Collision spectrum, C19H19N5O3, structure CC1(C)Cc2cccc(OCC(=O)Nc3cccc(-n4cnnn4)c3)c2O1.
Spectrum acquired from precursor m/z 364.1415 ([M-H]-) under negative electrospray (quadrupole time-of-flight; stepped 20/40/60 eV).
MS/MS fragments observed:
major, above 30% of base peak at m/z 131.049 [C9H7O-]; 163.077 [C10H11O2-]; 336.136; 364.142 [C19H18N5O3-].
moderate, 5-30% at m/z 108.022; 132.057; 142.041; 158.036; 161.047; 172.052; 173.036; 278.130; 306.137 [C17H16N5O-].
minor, below 5% at m/z 104.038; 117.045; 122.037; 144.057; 148.053.
Ion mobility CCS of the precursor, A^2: 193.9
